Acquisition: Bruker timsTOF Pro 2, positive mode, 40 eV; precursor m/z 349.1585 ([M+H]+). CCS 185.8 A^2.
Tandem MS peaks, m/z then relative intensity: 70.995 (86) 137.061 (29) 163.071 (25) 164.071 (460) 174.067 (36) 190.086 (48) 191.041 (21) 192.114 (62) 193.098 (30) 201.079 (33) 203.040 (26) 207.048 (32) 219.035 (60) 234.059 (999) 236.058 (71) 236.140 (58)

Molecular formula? C18H24N2O3S. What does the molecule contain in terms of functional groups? methoxy; tertiary amine; benzene ring; morpholine; thiazole. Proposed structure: COc1ccc(-c2nc(CN3CC(C)OC(C)C3)cs2)c(OC)c1.
